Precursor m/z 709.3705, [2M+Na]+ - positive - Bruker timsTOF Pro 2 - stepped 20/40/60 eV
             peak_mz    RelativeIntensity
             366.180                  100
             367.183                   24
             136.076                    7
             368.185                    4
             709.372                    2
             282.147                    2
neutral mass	343.1896
formula	C19H25N3O3
fragments	366.180 C19H25N3NaO3+; 136.076 C8H10NO+
smiles	COc1ccccc1C(NC(=O)CCC1CCCC1)c1noc(C)n1
